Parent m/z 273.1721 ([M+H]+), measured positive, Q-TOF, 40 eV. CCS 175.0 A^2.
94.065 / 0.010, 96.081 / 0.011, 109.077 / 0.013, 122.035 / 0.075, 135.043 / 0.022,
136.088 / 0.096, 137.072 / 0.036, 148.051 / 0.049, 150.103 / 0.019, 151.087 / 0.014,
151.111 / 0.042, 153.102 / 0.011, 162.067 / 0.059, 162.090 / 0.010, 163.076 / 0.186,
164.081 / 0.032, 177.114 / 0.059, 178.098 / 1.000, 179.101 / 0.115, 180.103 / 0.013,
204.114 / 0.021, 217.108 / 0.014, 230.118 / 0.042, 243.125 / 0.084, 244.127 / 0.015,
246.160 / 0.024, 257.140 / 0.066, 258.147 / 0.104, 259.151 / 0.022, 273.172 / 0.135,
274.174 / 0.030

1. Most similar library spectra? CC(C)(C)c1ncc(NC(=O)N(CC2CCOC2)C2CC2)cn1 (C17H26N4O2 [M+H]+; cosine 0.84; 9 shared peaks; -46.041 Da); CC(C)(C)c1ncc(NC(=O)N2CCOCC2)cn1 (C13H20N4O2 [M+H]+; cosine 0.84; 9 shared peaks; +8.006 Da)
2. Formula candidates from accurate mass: C12H21FN4O2 (-0.1 ppm), C15H20N4O (+4.1 ppm), C14H24O5 (+9.0 ppm); 11 CHNOPSFCl formulas within 10 ppm
3. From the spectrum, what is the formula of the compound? C15H20N4O
4. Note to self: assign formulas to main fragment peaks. 258.147 C14H18N4O+; 257.140 C14H17N4O+; 243.125 C13H15N4O+; 178.098 C9H12N3O+; 163.076 C8H9N3O+; 162.067 C8H8N3O+; 136.088 C7H10N3+; 122.035 C5H4N3O+
5. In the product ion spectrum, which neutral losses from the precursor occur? CH3 (a methyl radical) to 258.147
6. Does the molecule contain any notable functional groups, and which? amide, nitrile, pyrimidine
7. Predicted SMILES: CC(C)(C)c1ncc(NC(=O)C2(C#N)CCCC2)cn1
